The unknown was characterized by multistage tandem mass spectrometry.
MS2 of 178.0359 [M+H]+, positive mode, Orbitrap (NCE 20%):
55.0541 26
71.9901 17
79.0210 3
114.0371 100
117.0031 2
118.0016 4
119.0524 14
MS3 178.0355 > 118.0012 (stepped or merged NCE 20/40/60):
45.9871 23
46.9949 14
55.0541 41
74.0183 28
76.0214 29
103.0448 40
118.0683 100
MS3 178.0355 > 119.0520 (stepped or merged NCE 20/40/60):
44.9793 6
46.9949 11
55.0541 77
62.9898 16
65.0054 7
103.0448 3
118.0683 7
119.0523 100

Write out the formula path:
C6H12NOS2+ -(CHNS)-> C5H11OS+
formula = C6H11NOS2
class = Organosulfur compounds > Sulfoxides
smiles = C[S+]([O-])CCCCN=C=S
name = 4-Methylsulfinylbutyl isothiocyanate
